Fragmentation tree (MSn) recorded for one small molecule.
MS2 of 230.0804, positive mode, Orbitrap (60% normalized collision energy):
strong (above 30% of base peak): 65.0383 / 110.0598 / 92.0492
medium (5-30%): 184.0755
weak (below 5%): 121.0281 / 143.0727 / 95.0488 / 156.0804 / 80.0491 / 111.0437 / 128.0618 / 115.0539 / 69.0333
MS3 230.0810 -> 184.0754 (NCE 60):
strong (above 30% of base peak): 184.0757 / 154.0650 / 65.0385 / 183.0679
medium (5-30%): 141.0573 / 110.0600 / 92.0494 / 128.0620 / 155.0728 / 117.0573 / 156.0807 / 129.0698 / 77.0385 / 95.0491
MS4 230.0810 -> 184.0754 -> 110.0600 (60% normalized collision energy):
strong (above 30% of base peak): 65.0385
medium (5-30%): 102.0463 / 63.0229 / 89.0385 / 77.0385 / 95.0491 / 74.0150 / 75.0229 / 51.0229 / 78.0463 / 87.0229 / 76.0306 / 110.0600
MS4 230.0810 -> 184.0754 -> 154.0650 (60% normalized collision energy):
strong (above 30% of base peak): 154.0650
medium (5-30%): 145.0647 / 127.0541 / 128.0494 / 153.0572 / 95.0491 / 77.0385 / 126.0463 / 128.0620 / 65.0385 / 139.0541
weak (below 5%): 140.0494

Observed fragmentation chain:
C13H12NO3+ -(CH2O2)-> C12H10NO+ -(C6H2)-> C6H8NO+
C13H12NO3+ -(CH2O2)-> C12H10NO+ -(CH2O)-> C11H8N+
Adduct	[M+H]+
Formula	C13H11NO3
Smiles	Cc1cccnc1Oc1ccc(C(=O)O)cc1
